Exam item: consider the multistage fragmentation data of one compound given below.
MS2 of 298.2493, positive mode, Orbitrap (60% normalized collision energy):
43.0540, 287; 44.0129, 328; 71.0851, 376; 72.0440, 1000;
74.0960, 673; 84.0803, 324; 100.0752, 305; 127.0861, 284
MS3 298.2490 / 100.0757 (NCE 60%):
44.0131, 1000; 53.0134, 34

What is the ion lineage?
C16H32N3O2+, minus C11H22N2O gives C5H10NO+
Question: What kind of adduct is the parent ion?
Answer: [M+H]+
Question: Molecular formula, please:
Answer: C16H31N3O2
Question: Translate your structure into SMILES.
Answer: CCC(CC)C(=O)N1CCC(NC(=O)N(CC)CC)CC1
